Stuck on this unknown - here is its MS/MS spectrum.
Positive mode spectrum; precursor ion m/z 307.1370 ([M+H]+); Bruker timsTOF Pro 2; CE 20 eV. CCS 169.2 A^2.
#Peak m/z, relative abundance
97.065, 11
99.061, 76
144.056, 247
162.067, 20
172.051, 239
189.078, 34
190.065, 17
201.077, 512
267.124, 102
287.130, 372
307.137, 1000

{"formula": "C15H16F2N4O", "smiles": "CC1CN(C(=O)c2cccc(-n3cccn3)n2)CCC1(F)F"}
